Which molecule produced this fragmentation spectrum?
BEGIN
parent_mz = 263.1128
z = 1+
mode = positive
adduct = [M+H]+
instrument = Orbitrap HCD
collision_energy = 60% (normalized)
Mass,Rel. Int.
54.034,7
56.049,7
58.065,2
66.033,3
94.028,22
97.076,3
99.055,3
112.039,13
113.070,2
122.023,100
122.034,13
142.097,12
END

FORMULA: C12H14N4O3
SMILES: O=C(c1ccc(=O)[nH]c1)N1CCN2C(=O)NCC2C1
